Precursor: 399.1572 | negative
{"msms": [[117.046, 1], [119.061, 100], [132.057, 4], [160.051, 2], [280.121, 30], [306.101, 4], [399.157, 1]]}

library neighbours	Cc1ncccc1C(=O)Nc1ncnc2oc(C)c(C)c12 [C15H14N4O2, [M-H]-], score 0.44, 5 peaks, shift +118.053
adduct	[M-H]-
candidate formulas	C22H20N6O2 (-0.7 ppm), C18H31ClF2O3S (-1.4 ppm), C18H28N2O6S (-5.8 ppm), C11H26Cl2N10O2 (+6.9 ppm), C19H24N6O2S (-9.2 ppm); 128 CHNOPSFCl formulas within 10 ppm
formula	C22H20N6O2
smiles	O=C(Nc1ccccc1)Nc1ccc(-c2noc(C3CCc4cn[nH]c4C3)n2)cc1
instrument	Bruker timsTOF Pro 2
collision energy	20 eV
ccs	223.5
